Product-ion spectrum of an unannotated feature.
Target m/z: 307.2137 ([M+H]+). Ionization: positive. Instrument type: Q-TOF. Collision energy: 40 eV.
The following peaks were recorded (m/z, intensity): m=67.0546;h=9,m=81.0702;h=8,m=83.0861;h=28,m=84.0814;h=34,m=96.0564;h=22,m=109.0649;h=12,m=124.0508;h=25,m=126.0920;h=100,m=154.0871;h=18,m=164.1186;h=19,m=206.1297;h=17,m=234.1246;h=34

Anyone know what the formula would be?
C16H26N4O2
Elucidated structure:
Cn1cc(NC(=O)C2(CC(=O)NC(C)(C)C)CCCC2)cn1
